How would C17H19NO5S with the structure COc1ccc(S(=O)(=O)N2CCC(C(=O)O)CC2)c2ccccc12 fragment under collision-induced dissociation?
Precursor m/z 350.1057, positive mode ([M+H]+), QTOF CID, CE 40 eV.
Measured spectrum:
over 30% | 173.0606, 157.0657 [C11H9O+]
5 to 30% | 145.0654 [C10H9O+], 142.0421 [C10H6O+], 127.0548 [C10H7+]
up to 5% | 129.0697 [C10H9+], 114.0469 [C9H6+], 112.0762 [C6H10NO+], 84.0808 [C5H10N+], 82.0652 [C5H8N+]
